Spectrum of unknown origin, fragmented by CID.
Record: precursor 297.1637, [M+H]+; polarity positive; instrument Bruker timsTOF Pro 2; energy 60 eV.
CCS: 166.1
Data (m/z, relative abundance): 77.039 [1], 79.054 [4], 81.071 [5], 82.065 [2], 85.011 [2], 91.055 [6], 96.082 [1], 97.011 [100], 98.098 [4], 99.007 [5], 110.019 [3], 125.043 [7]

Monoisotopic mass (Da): 296.1558
Main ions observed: 125.043 C7H9S+; 97.011 C5H5S+; 81.071 C6H9+
Calculated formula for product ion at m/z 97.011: C5H5S+
Precursor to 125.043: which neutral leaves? C8H16N2O2
Neutral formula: C15H24N2O2S
Output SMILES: C1CN(C(=O)NC(CC)c2cccs2)CC(OC)C1C
